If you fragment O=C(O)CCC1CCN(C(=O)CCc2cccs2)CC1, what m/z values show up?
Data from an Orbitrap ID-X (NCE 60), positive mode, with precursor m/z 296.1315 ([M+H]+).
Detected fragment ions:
High (> 30 %):
97.010
Mid (5–30 %):
95.085 111.026 122.096 140.107 158.117
Low (≤ 5 %):
53.038 56.049 67.054 81.070 82.065 93.070
